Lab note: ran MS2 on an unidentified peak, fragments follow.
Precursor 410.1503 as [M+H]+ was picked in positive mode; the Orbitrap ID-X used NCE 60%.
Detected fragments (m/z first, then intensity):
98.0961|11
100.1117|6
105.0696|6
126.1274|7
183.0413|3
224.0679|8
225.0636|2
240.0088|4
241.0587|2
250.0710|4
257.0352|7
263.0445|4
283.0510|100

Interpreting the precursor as [M+H]+ gives M = 410.1503 - 1.0073, i.e. 409.1430 Da.
Filtering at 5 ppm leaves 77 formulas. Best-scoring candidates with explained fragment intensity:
C18H19N9OS -0.7 ppm, 95%
C12H18F3N9O4 -0.9 ppm, 95%
C20H22F3N3OS -1.3 ppm, 100%
C15H28N3O6PS -1.5 ppm, 95%
Fragment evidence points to C20H22F3N3OS; deviation -1.3 ppm, 10 rings plus double bonds.
Can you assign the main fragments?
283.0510 C13H10F3N2S+, loss of C7H13NO
263.0445 C13H9F2N2S+, loss of C7H14FNO
257.0352 C11H8F3N2S+, loss of C9H15NO
240.0088 C11H5F3NS+, loss of C9H18N2O
126.1274 C8H16N+, loss of C12H7F3N2OS
100.1117 C6H14N+, loss of C14H9F3N2OS
98.0961 C6H12N+, loss of C14H11F3N2OS
Putative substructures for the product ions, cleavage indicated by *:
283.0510 *C(C)Sc1nc(-c2ccccc2)cc(C(F)(F)F)n1
257.0352 *Sc1nc(-c2ccccc2)cc(C(F)(F)F)n1
100.1117 *N1CCCC(C)C1
98.0961 *N1CCCC(C)C1
In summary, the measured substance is FC(F)(F)c1cc(-c2ccccc2)nc(SC(C)C(=O)N2CCCC(C)C2)n1, of composition C20H22F3N3OS.
